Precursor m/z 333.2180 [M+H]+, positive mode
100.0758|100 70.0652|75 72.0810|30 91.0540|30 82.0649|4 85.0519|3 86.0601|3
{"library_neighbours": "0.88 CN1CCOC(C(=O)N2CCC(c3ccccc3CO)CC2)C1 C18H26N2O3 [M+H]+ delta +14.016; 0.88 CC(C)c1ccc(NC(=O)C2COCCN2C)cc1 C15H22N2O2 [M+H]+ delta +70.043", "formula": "C19H28N2O3", "diagnostic_ions": "100.0758 = methylene-morpholinium; 91.0540 = benzyl/tropylium; 70.0652 = pyrrolinium (proline/pyrrolidine immonium)", "groups": "amide, tertiary amine, benzene ring, morpholine, pyrrolidine", "smiles": "CN1CCOC(C(=O)N2CCC(OCCCc3ccccc3)C2)C1", "instrument": "Bruker timsTOF Pro 2", "collision_energy": "60 eV", "ccs": "179.1"}
